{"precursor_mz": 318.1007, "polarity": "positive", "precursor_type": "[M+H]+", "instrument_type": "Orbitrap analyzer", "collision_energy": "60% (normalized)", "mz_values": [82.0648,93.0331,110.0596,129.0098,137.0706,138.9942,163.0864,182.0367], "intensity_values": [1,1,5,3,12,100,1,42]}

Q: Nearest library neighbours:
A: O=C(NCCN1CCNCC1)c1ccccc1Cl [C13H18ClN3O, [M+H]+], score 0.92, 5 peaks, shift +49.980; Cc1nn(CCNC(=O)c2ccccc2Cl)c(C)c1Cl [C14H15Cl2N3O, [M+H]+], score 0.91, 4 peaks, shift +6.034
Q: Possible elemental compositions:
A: C9H15F4N5OS (+0.3 ppm), C16H16ClN3O2 (+1.0 ppm), C14H12FN5O3 (+3.2 ppm), C12H14F3N5S (+3.9 ppm); 25 CHNOPSFCl formulas within 5 ppm
Q: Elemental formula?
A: C16H16ClN3O2
Q: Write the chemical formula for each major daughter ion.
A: 182.0367 C9H9ClNO+, 138.9942 C7H4ClO+, 137.0706 C7H9N2O+
Q: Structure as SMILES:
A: O=C(NCCn1cnc(C2CC2)cc1=O)c1ccc(Cl)cc1
